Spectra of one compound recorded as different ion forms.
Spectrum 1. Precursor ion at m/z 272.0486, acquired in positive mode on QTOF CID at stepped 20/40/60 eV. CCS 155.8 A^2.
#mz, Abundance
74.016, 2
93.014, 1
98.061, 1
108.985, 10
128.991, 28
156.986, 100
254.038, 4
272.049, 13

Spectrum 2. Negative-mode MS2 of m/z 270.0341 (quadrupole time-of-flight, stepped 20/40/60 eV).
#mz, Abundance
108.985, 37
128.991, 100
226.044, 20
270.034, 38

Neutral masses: 271.0413 from 272.0486 as [M+H]+, 271.0414 from 270.0341 as [M-H]-.
Question: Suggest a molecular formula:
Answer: C12H11ClFNO3
Question: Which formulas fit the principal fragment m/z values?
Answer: from the [M+H]+ precursor, 254.038 C12H10ClFNO2+, 156.986 C7H3ClFO+, 128.991 C6H3ClF+
Question: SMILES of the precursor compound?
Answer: O=C(O)C1CCN(C(=O)c2ccc(Cl)cc2F)C1
